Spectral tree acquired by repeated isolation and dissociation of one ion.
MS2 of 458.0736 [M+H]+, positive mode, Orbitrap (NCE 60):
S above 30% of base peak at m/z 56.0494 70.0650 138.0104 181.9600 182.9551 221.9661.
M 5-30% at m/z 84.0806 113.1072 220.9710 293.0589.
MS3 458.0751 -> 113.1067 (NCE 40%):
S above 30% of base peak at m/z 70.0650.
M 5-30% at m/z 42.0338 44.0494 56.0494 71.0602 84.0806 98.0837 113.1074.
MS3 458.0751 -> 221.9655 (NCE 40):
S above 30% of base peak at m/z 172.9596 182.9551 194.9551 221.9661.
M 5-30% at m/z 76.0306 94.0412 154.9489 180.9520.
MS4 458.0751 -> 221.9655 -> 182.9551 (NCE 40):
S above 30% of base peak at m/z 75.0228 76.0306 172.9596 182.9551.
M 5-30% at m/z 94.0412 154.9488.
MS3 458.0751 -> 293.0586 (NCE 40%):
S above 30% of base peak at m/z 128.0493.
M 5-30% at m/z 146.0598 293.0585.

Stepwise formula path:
C21H22BrClN5+ -(C15H9BrClN3)-> C6H13N2+
C21H22BrClN5+ -(C5H12BrN)-> C16H10ClN4+
Chemical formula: C21H21BrClN5. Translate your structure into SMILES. CC1CN(c2nc(-c3ccc(Cl)cc3)nnc2-c2ccc(Br)cc2)CC(C)N1.
